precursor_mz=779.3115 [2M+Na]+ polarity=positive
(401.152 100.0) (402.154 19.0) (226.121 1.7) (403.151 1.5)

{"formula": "C19H26N2O4S", "rdbe": "8", "groups": "sulfone, urea, benzene ring, piperidine", "smiles": "O=C(NCCC1CS(=O)(=O)C1)N1CCCC2OC(c3ccccc3)CC21", "instrument": "Bruker timsTOF Pro 2", "collision_energy": "stepped 20/40/60 eV", "ccs": "267.3"}
